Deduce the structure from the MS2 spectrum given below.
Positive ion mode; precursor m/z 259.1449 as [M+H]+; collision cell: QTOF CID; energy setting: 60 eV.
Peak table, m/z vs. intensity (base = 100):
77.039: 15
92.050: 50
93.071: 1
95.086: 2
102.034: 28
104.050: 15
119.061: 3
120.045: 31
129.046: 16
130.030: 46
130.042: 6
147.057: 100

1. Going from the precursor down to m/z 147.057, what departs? C7H12O
2. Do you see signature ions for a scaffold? 77.039 = phenyl
3. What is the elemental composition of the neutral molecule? C15H18N2O2
4. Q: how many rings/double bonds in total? 8
5. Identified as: 3-[(1-hydroxycyclohexyl)methyl]-3,4-dihydroquinazolin-4-one
6. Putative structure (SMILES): O=c1c2ccccc2ncn1CC1(O)CCCCC1
